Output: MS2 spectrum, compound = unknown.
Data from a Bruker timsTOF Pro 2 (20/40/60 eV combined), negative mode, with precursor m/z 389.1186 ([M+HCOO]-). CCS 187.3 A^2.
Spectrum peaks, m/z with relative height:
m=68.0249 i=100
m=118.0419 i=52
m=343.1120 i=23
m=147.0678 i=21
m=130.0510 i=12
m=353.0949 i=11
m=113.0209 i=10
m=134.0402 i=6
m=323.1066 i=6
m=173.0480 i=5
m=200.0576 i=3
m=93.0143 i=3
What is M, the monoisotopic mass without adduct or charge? 344.1197
What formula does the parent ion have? C17H15F2N6O3-
Fragment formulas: 343.1120 C16H13F2N6O-; 323.1066 C16H12FN6O-; 200.0576 C9H6N5O-; 147.0678 C7H7N4-; 134.0402 C8H5FN-; 113.0209 C6H3F2-; 93.0143 C6H2F-; 68.0249 C2H2N3-
Which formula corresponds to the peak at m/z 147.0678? C7H7N4-
Name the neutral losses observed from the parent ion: CH2O2 (formic acid from the adduct) to 343.1120
Which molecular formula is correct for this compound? C16H14F2N6O
rdbe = 12
Which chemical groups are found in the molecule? urea, benzene ring, pyridine, aryl fluoride
Elucidated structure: O=C(NCc1cc(F)ccc1F)NCc1cccnc1-n1cncn1
